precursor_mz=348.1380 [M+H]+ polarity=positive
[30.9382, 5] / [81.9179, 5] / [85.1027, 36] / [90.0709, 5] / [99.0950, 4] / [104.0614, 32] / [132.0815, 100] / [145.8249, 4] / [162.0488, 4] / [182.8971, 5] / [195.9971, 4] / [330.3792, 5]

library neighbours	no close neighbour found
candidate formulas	C17H21N3O3S (+1.0 ppm), C16H26ClNO3S (-4.2 ppm), C11H24Cl2FN5O2 (+4.7 ppm), C13H22F4NO3P (+9.7 ppm); 70 CHNOPSFCl formulas within 10 ppm
formula	C17H21N3O3S
fragments	132.0815 C9H10N+; 104.0614 C8H8+
smiles	Cc1[nH]ccc1C(=O)NC(C)c1ccc(N2CCCS2(=O)=O)cc1
instrument	Bruker timsTOF Pro 2
collision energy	40 eV
ccs	195.0
